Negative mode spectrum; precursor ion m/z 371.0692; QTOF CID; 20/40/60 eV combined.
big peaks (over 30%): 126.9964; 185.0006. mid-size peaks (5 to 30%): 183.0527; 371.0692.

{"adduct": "[M+Cl]-", "candidate_formulas": "C21H20S2 (-2.5 ppm), C15H17ClN4O3 (+2.6 ppm), C18H13FN4O2 (-7.3 ppm), C9H15F2N8O2P (-7.6 ppm), C10H15ClF2N8O (-8.2 ppm); 92 CHNOPSFCl formulas within 10 ppm", "formula": "C15H17ClN4O3", "fragments": "126.9964 C6H4ClO-", "smiles": "O=C(COc1ccc(Cl)cc1)N1CCOC(Cn2ccnn2)C1"}
